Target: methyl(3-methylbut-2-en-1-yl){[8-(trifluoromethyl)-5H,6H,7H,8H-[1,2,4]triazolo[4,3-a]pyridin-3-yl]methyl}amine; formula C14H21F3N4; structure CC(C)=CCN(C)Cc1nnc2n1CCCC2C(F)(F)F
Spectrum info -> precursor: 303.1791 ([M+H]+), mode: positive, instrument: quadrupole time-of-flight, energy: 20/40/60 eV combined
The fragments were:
**s [over 30%]** 192.0747 [C7H9F3N3+],235.1169 [C9H14F3N4+],112.1125 [C7H14N+]
**m [5 to 30%]** 303.1795 [C14H22F3N4+],69.0705 [C5H9+],132.0560 [C7H6N3+],152.0622 [C7H7FN3+]
**w [up to 5%]** 105.0451 [C6H5N2+],172.0684 [C7H8F2N3+]
CCS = 166.9
